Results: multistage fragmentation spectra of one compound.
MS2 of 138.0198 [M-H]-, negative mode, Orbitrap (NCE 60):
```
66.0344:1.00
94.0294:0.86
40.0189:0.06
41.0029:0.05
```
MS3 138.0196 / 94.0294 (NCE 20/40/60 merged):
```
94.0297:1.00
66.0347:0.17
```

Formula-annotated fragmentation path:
C6H4NO3-, minus CO2 gives C5H4NO-
Which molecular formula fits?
C6H5NO3
Pathway/superclass/class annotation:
Amino acids and Peptides; Small peptides; Aminoacids
Give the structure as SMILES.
O=C(O)c1ncccc1O
What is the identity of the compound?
3-HYDROXYPICOLINIC ACID
Taxa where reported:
Streptomyces virginiae, Aloe africana
